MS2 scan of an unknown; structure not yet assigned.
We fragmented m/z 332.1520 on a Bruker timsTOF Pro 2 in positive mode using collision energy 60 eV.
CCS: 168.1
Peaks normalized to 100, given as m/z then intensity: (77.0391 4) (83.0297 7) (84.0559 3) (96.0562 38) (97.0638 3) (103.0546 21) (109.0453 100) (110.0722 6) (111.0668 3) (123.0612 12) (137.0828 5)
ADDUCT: [M+H]+
FORMULA: C16H18FN5O2
SMILES: Cc1nnc2n1CC(C(N)=O)N(C(=O)CCc1ccc(F)cc1)C2
